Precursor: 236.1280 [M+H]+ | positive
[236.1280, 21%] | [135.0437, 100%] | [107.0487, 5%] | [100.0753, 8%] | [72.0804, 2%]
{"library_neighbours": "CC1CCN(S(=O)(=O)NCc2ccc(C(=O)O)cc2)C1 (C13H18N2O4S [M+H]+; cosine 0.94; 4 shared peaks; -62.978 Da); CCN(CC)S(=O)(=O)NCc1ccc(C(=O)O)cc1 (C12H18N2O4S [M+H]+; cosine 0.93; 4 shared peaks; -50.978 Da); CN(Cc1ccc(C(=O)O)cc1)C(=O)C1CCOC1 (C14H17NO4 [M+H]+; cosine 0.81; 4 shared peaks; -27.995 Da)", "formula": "C13H17NO3", "fragments": "135.0437 C8H7O2+, 107.0487 C7H7O+, 100.0753 C5H10NO+", "groups": "carboxylic acid; tertiary amine; benzene ring; morpholine", "smiles": "CC1CN(Cc2ccc(C(=O)O)cc2)CCO1", "instrument": "Orbitrap ID-X", "collision_energy": "30% (normalized)"}
